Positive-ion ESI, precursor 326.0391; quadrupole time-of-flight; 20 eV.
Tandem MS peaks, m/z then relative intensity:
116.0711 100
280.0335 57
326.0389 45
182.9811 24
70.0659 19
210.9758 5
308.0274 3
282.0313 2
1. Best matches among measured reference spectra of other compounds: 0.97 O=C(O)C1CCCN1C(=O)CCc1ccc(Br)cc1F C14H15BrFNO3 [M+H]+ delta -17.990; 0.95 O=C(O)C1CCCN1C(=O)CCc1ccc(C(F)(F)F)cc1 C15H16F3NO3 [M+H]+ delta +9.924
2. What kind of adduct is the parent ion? [M+H]+
3. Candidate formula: C14H16BrNO3
4. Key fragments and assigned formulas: 280.0335 C13H15BrNO+; 182.9811 C8H8Br+; 116.0711 C5H10NO2+
5. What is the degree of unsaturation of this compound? 7
6. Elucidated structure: O=C(O)C1CCCN1C(=O)CCc1cccc(Br)c1
